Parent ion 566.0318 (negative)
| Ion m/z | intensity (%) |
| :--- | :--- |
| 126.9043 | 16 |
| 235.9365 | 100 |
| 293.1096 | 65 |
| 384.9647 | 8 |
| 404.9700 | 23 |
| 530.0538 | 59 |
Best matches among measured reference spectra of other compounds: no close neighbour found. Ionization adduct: [M+Cl]-. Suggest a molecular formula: C21H21F3IN3O2. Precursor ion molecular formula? C21H21ClF3IN3O2-. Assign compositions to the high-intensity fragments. 530.0538 C21H20F3IN3O2-. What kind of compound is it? Benzenoids > Benzene and substituted derivatives > Benzoic acids and derivatives. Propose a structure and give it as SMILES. O=C(c1ccc(F)c(F)c1Nc1ccc(I)cc1F)N1CC(O)(C2CCCCN2)C1. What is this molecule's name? Cobimetinib. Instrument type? Orbitrap ID-X. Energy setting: NCE 20.
